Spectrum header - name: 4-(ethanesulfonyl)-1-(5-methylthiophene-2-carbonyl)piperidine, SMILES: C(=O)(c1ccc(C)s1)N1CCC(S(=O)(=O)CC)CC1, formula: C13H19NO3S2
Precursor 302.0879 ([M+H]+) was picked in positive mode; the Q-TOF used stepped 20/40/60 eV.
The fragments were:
97.0110 57
125.0061 999
127.0024 56
204.0695 26
302.0885 68
Collision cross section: 163.1
